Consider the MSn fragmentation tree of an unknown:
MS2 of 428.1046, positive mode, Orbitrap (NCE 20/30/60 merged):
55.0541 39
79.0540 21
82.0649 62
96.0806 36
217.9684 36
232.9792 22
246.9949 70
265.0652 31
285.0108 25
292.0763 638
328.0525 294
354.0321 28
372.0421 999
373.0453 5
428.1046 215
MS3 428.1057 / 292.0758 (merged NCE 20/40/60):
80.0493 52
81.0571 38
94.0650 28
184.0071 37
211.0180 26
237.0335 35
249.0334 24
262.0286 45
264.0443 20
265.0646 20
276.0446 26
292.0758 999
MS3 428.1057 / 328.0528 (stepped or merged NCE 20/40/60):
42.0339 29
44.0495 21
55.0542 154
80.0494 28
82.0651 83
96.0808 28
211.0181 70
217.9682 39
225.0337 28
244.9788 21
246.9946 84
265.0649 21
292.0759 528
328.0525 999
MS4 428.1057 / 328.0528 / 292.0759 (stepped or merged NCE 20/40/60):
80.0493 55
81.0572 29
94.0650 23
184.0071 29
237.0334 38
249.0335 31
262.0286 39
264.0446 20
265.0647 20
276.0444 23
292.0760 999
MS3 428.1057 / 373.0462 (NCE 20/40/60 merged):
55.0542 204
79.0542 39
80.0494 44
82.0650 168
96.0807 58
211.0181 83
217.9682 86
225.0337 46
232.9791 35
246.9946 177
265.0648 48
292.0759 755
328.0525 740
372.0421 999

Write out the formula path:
C18H21Cl2FN5O2+, minus C5H9ClO2 gives C13H12ClFN5+
C18H21Cl2FN5O2+, minus C5H8O2 gives C13H13Cl2FN5+, minus ClH gives C13H12ClFN5+
ADDUCT: [M+H]+
FORMULA: C18H20Cl2FN5O2
SMILES: CC(C)(C)OC(=O)N1C2CCC1CN(c1nc(Cl)nc3c(F)c(Cl)ncc13)C2
NAME: TERT-BUTYL 3-(2,7-DICHLORO-8-FLUOROPYRIDO[4,3-D]PYRIMIDIN-4-YL)-3,8-DIAZABICYCLO[3.2.1]OCTANE-8-CARBOXYLATE
